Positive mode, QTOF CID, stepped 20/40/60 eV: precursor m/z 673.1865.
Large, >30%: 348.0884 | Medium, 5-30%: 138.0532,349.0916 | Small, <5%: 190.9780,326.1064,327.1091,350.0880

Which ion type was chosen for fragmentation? [2M+Na]+
Molecular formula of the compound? C15H19NO5S
What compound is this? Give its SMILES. CC(C)S(=O)(=O)c1ccccc1C(=O)N1CCC(C(=O)O)C1
